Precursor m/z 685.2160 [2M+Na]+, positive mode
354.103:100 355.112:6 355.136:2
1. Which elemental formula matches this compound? C17H15F2N3O2
2. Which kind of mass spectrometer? Bruker timsTOF Pro 2
3. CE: 60 eV
4. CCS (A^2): 245.0
